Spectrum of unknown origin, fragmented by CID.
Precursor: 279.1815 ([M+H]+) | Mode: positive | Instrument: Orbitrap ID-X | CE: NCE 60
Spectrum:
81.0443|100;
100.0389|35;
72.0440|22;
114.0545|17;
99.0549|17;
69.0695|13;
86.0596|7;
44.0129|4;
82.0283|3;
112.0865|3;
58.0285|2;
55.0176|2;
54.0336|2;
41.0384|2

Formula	C14H22N4O2
Smiles	CN(Cc1ccn[nH]1)C(=O)CCC(=O)NC1CCCC1
